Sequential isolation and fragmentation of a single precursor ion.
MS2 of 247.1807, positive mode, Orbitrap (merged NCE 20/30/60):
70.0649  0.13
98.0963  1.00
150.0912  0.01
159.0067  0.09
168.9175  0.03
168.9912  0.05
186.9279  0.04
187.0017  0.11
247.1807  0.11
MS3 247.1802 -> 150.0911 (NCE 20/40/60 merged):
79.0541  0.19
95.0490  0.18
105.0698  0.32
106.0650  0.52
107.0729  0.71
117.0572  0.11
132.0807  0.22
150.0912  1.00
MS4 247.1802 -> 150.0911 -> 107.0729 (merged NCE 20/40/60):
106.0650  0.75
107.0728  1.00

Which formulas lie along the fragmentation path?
C15H23N2O+ -(C6H11N)-> C9H12NO+ -(C2H3O)-> C7H9N+
Question: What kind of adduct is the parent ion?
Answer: [M+H]+
Question: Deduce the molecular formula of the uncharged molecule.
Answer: C15H22N2O
Question: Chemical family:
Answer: Piperidinecarboxylic acids and derivatives
Question: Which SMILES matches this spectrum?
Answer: Cc1cccc(C)c1NC(=O)C1CCCCN1C
Question: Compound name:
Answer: mepivacaine
